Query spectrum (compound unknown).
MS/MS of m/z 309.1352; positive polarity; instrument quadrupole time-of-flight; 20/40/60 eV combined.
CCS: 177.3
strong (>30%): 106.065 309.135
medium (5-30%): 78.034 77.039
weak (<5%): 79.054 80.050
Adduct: [M+H]+
Formula: C17H16N4O2
Smiles: Cc1cc(-n2cncn2)ccc1C(=O)OCCc1cccnc1
